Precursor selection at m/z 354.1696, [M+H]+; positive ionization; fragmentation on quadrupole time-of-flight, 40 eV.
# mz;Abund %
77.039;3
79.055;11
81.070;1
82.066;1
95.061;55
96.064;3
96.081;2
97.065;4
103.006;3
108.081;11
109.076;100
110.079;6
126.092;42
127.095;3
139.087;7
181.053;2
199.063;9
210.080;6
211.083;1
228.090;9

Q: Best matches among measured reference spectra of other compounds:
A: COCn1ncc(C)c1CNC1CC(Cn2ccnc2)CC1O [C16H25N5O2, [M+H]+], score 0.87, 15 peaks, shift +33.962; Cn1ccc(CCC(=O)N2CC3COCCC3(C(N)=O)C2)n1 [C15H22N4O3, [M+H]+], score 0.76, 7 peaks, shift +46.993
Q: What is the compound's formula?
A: C16H24ClN5O2
Q: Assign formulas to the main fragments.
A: 126.092 C7H12NO+, 109.076 C6H9N2+, 95.061 C5H7N2+
Q: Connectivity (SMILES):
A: COCn1ncc(C)c1CNC1CC(Cn2cc(Cl)cn2)CC1O
